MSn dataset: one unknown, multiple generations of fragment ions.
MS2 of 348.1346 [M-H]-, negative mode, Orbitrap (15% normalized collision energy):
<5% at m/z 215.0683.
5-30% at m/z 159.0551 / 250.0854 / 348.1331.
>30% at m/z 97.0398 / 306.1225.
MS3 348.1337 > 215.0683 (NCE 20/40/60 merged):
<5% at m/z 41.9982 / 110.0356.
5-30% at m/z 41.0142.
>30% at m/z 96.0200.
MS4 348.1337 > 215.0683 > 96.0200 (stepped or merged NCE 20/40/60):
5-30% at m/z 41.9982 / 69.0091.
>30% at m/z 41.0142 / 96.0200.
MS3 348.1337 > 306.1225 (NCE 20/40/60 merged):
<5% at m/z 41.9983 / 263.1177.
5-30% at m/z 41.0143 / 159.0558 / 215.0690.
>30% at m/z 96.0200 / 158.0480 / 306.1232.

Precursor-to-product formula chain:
C20H18N3O3- -(C9H9O)-> C11H9N3O2-
C20H18N3O3- -(C2H2O)-> C18H16N3O2-
1. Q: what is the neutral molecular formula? C20H19N3O3
2. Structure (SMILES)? Cc1cc(NC(=O)C(Cc2ccccc2)NC(=O)c2ccccc2)no1
